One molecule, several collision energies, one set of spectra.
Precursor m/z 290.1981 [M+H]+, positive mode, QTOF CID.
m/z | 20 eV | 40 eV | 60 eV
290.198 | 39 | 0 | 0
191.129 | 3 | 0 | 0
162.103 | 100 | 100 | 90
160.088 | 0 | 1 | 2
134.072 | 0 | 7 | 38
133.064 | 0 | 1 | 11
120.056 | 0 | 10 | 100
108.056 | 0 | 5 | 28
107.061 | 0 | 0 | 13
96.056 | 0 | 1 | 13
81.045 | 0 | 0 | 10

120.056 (C6H6N3+) becomes the base peak at high energy, while 162.103 (C9H12N3+) holds that role at low energy.
1. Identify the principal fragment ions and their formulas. 162.103 C9H12N3+, 134.072 C7H8N3+, 120.056 C6H6N3+, 108.056 C5H6N3+, 107.061 C6H7N2+, 96.056 C4H6N3+, 81.045 C4H5N2+
2. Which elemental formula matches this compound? C15H23N5O
3. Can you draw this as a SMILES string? O=C(CNCC1CCCN1c1cccnn1)NCC1CC1
